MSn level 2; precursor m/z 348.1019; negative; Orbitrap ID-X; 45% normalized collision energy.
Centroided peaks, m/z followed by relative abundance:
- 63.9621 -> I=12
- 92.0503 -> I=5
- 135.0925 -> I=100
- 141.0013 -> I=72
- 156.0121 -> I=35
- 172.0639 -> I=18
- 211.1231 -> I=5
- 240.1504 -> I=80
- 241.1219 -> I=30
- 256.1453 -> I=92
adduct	[M-H]-
neutral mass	349.1096
formula	C16H19N3O4S
rdbe	9
groups	carboxylic acid; sulfonamide; benzene ring; piperidine; imidazole
smiles	Cc1[nH]c(C2CCN(S(=O)(=O)c3ccccc3)CC2)nc1C(=O)O
